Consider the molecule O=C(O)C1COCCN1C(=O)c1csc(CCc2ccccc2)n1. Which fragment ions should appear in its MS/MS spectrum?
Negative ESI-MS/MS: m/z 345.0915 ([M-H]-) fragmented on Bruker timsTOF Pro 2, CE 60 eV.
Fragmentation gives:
# + (0-5%)
146.0206 154.0684 170.0321 193.0071
# ++ (5-30%)
96.9978 147.0262 154.0645 170.0272
# +++ (30-100%)
188.0537
Collision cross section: 182.9
